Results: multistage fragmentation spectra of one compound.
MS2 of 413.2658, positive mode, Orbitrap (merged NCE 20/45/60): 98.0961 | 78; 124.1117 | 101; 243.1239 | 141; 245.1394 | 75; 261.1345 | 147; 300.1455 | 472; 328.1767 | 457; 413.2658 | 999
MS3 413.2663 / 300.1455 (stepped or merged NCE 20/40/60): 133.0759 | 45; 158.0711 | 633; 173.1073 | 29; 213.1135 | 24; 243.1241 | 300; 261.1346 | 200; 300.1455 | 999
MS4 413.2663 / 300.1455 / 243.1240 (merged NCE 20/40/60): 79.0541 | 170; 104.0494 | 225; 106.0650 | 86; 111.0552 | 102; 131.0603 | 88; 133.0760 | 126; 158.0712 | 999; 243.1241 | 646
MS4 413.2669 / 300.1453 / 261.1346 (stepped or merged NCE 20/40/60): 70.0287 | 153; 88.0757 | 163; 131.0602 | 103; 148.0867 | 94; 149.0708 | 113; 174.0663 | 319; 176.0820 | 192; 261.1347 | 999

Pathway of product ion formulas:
C22H33N6O2+, minus C7H15N gives C15H18N5O2+, minus C2H3NO gives C13H15N4O+
C22H33N6O2+, minus C7H15N gives C15H18N5O2+, minus C2HN gives C13H17N4O2+
Q: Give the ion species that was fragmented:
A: [M+H]+
Q: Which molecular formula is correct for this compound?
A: C22H32N6O2
Q: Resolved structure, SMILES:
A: Cc1cc(C)c2c(N3CCOCC3)nc(C(=O)NCCCN3CCCCC3)nc2n1
